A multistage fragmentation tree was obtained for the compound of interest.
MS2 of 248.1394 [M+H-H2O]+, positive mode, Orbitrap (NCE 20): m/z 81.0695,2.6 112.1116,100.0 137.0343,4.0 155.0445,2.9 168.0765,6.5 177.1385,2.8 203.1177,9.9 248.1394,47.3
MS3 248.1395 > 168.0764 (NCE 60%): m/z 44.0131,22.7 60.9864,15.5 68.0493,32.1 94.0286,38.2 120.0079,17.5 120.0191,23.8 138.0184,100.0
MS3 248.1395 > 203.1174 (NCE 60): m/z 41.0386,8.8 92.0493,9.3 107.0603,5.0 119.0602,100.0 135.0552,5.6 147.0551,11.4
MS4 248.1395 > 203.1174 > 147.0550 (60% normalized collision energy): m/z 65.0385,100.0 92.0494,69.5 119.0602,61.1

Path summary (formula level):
C13H18N3O2+ -(C6H8)-> C7H10N3O2+
C13H18N3O2+ -(CH3NO)-> C12H15N2O+ -(C4H8)-> C8H7N2O+
Based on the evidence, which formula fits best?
C13H19N3O3
Molecular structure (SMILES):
c1c(C(N)=O)c[nH]c1C(=O)N(C)CC1(O)CCCC1
